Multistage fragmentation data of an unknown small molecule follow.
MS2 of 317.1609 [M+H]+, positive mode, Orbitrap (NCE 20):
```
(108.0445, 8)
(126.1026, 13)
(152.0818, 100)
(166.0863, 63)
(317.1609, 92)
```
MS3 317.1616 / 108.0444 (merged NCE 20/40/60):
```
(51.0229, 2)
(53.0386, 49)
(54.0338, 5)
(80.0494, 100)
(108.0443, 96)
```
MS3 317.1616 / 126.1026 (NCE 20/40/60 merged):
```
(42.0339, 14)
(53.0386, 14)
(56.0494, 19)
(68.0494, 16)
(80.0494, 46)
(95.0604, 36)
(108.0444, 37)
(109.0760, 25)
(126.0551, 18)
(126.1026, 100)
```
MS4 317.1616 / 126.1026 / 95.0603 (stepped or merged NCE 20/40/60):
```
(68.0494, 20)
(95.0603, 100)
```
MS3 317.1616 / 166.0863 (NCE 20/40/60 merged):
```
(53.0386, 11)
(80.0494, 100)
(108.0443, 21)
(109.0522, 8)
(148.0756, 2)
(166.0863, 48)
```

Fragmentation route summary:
C16H21N4O3+, minus C10H15N3O2 gives C6H6NO+
C16H21N4O3+, minus C10H9NO3 gives C6H12N3+, minus CH5N gives C5H7N2+
C16H21N4O3+, minus C7H9N3O gives C9H12NO2+
- Empirical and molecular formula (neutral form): C16H20N4O3
- Name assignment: 1-(2,2-dimethyl-1,3-dioxaindan-5-yl)-3-(3-ethyl-1-methyl-1H-pyrazol-4-yl)urea
- Proposed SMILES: CCc1nn(C)cc1NC(=O)Nc1ccc2c(c1)OC(C)(C)O2
